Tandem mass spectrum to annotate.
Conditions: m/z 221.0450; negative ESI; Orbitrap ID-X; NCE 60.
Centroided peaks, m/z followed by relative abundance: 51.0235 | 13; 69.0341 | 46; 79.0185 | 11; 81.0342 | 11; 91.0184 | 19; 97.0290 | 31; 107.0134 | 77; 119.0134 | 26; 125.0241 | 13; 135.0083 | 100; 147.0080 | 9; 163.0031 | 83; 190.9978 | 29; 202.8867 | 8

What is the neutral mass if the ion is [M-H]-? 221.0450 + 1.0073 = 222.0523 Da.
5 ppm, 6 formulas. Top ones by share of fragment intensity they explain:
C6H11ClN4O3 +1.4 ppm, 26%
C9H12F2O2S -1.5 ppm, 93%
C11H10O5 -2.5 ppm, 98%
C7H6F4N4 -2.6 ppm, 3%
C12H11FOS +3.7 ppm, 21%
Given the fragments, C11H10O5 is the most plausible formula (-2.5 ppm; RDBE 7).
Main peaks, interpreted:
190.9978 C9H3O5-, loss of C2H6
163.0031 C8H3O4-, loss of C3H6O
147.0080 C8H3O3-, loss of C3H6O2 (methyl acetate or propionic acid)
Spectrum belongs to Isofraxidin (C11H10O5); structure given as COc1cc2ccc(=O)oc2c(OC)c1O.
Biosynthetic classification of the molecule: Shikimates and Phenylpropanoids / Coumarins / Simple coumarins
Literature-reported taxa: Eleutherococcus senticosus, Artemisia minor and 26 more
